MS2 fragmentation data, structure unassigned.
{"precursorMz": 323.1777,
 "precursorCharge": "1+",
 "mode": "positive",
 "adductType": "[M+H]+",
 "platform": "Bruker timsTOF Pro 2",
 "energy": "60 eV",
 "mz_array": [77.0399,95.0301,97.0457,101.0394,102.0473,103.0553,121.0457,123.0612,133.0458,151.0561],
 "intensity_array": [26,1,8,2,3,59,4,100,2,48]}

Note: [M+H]+ assumed; M = 323.1777 - 1.0073 = 322.1704 Da.
Accurate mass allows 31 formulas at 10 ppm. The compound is C17H23FN2O3 (+3.6 ppm, 7 rings plus double bonds).
Taking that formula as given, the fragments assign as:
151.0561 C9H8FO+, loss of C8H16N2O2
123.0612 C8H8F+, loss of C9H16N2O3
121.0457 C8H6F+, loss of C9H18N2O3
97.0457 C6H6F+, loss of C11H18N2O3
On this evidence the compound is 1-[2-(6-fluoro-2,4-dihydro-1,3-benzodioxin-8-yl)ethyl]-3-(hex-5-en-3-yl)urea (C17H23FN2O3), SMILES c1(F)cc(CCNC(=O)NC(CC)CC=C)c2c(c1)COCO2.
